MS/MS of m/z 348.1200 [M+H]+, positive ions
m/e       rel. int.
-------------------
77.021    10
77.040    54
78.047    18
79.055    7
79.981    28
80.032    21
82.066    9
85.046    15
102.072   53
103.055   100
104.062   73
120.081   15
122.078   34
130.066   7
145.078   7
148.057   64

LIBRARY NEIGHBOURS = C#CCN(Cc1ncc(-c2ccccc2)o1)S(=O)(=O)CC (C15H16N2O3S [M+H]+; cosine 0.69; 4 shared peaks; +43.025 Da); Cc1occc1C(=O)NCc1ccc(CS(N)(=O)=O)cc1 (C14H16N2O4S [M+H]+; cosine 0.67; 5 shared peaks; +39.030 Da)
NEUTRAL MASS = 347.1115
CANDIDATE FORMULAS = C10H23Cl2N5O4 (0.0 ppm), C14H19F2N3O3S (+3.5 ppm), C12H21F4N3S2 (+4.1 ppm), C13H22Cl2F3N3 (-4.5 ppm), C11H17F4N3O5 (+6.6 ppm); 75 CHNOPSFCl formulas within 10 ppm
FORMULA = C14H19F2N3O3S
FRAGMENTS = 148.057 C6H8F2NO+; 122.078 C5H10F2N+; 120.081 C8H10N+; 102.072 C5H9FN+; 85.046 C5H6F+; 80.032 C2H4F2N+; 79.981 H2NO2S+; 77.021 C3H3F2+
SMILES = CC(NC(=O)N1CCCC1C(F)F)c1cccc(S(N)(=O)=O)c1
INSTRUMENT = Bruker timsTOF Pro 2
COLLISION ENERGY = 60 eV
CCS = 176.4
